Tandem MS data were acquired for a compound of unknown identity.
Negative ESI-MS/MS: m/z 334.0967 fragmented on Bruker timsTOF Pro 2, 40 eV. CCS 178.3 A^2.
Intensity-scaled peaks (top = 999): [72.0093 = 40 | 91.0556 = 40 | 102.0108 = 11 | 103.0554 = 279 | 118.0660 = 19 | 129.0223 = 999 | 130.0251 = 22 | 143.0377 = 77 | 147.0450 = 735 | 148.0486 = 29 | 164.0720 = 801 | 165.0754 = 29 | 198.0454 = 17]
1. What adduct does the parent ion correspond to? [M-H]-
2. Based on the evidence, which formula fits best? C16H18ClN3O3
3. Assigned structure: C(=O)(O)C(Cc1ccccc1)NC(=O)Cn1nc(C)c(Cl)c1C
